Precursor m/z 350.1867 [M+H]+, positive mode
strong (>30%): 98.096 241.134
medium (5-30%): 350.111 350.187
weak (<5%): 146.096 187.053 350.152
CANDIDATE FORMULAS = C14H28F4NO2P (+0.1 ppm), C21H23N3O2 (+1.1 ppm), C9H26F2N7O3P (-2.5 ppm); 21 CHNOPSFCl formulas within 5 ppm
FORMULA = C21H23N3O2
PRECURSOR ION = C21H24N3O2+
RDBE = 12
GROUPS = amide; benzene ring; pyridine; indole; piperidine
SMILES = Cc1cc(OCC2CCN(C(=O)c3cc4ccccc4[nH]3)CC2)ccn1
INSTRUMENT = Orbitrap ID-X
COLLISION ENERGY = NCE 20%
